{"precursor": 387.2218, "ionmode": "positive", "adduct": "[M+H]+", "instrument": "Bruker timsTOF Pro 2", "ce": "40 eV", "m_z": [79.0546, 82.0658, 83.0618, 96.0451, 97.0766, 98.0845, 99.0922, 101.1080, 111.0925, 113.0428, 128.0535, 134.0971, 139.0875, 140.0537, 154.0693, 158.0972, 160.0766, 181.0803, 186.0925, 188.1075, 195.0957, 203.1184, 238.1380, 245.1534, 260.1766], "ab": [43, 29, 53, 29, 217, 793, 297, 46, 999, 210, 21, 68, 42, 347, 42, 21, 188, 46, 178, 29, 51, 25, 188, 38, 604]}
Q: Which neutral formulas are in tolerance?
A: C21H30N4OS (+1.3 ppm), C17H35FO6S (+1.8 ppm), C15H33Cl2FN6 (+4.5 ppm), C20H34O5S (+4.7 ppm), C15H35N2O7P (-9.5 ppm); 60 CHNOPSFCl formulas within 10 ppm
Q: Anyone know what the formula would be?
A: C21H30N4OS
Q: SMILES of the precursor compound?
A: CCc1ccccc1NC(=O)CN1CCN(Cc2ncc(C(C)C)s2)CC1
Q: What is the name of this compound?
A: N-(2-ethylphenyl)-2-(4-{[5-(propan-2-yl)-1,3-thiazol-2-yl]methyl}piperazin-1-yl)acetamide
